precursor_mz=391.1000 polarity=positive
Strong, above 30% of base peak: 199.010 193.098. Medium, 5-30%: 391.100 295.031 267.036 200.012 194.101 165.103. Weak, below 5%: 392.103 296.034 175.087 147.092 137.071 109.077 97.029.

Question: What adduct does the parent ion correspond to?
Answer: [M+H]+
Question: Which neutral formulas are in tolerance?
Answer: C18H19ClN4O2S (+2.6 ppm), C12H19Cl2F3N6O (-5.7 ppm), C15H23ClN4O2S2 (-6.1 ppm); 187 CHNOPSFCl formulas within 10 ppm
Question: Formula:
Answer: C18H19ClN4O2S
Question: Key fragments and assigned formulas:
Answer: 295.031 C13H12ClN2O2S+, 267.036 C12H12ClN2OS+, 199.010 C8H8ClN2S+, 193.098 C10H13N2O2+, 165.103 C9H13N2O+, 97.029 C5H5O2+
Question: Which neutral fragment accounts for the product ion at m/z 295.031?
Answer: C5H8N2
Question: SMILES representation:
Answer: CCn1cc(C2OCCC2C(=O)N(C)c2nc3cccc(Cl)c3s2)cn1
Question: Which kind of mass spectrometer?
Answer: Bruker timsTOF Pro 2
Question: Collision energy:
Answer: 20 eV
Question: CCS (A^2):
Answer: 193.1
